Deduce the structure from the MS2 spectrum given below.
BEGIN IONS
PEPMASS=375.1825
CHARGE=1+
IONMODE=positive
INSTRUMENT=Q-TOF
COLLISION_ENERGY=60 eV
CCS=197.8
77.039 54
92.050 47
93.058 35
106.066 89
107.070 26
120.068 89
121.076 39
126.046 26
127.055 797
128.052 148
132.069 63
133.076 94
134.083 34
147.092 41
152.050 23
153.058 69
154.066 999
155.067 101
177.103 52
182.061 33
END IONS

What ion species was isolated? [M+H]+
Uncharged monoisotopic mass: 374.1743
Annotated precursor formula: C22H23N4O2+
Propose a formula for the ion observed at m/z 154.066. C11H8N+
Candidate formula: C22H22N4O2
Sum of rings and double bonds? 14
What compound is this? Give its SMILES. c1cccc(-c2cncc(C(=O)NCc3cccc(N4CCOCC4)n3)c2)c1
